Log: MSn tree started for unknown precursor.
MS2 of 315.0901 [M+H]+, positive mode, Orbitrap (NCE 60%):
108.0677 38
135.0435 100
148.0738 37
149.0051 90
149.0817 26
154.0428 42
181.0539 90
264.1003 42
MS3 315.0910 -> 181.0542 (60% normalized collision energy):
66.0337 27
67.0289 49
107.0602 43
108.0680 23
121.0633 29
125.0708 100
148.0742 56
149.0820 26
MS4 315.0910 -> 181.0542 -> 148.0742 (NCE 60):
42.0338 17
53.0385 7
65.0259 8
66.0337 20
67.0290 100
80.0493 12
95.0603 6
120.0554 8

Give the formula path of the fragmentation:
C15H15N4O2S+ -(C8H6O2)-> C7H9N4S+ -(HS)-> C7H8N4+
- MolecularFormula: C15H14N4O2S
- Any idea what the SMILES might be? Cc1cc(C)n2nc(SCc3ccccc3C(=O)O)nc2n1
